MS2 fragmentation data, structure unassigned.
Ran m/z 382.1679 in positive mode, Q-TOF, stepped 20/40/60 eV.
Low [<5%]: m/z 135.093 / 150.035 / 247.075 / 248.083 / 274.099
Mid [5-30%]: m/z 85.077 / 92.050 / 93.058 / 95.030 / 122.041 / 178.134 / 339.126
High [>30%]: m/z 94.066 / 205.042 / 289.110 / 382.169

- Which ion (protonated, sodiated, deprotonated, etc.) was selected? [M+H]+
- Which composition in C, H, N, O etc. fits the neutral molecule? C20H20FN5O2
- Canonical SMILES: O=C(c1nn(-c2ccc(F)cc2)cc1O)N1CCN(Cc2cccnc2)CC1
- Compound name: 1-(4-fluorophenyl)-3-{4-[(pyridin-3-yl)methyl]piperazine-1-carbonyl}-1H-pyrazol-4-ol
